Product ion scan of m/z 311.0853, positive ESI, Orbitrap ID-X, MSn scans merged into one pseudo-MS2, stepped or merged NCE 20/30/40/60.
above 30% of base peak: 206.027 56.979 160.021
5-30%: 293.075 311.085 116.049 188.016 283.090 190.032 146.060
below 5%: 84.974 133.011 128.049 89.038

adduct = [M+H-H2O]+
formula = C17H16N2O3S
precursor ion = C17H15N2O2S+
neutral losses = H2O (water) to 293.075, CO (carbon monoxide) to 283.090
smiles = CC(O)(CNC(=O)c1csc(-c2ccccc2)n1)c1ccco1
